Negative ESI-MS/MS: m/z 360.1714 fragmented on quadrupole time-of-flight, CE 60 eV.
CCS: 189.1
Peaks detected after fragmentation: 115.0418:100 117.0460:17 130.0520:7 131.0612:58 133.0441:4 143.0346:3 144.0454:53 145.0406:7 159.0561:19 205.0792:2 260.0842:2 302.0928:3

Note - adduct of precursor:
[M-H]-
Assigned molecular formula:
C22H23N3O2
Can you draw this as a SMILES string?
CC(C)(C)N1CCN(C(=O)c2cc3ccccc3c(=O)[nH]2)c2ccccc21
Best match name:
3-(4-tert-butyl-1,2,3,4-tetrahydroquinoxaline-1-carbonyl)-1,2-dihydroisoquinolin-1-one
